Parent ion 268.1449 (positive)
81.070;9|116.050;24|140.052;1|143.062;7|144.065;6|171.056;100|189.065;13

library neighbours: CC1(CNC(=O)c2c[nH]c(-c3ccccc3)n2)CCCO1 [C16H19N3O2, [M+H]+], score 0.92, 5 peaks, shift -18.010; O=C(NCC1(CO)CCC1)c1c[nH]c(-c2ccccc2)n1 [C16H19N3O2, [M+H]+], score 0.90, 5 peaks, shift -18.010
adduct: [M+H-H2O]+
candidate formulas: C16H19N3O2 (+1.6 ppm), C11H22F3N3S (-1.6 ppm), C15H24ClNO2 (-4.8 ppm), C10H24ClN3O4 (+9.3 ppm); 21 CHNOPSFCl formulas within 10 ppm
formula: C16H19N3O2
groups: amide; alcohol; benzene ring; imidazole
smiles: O=C(NCC1(O)CCCC1)c1c[nH]c(-c2ccccc2)n1
instrument: Bruker timsTOF Pro 2
collision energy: 40 eV
ccs: 175.2
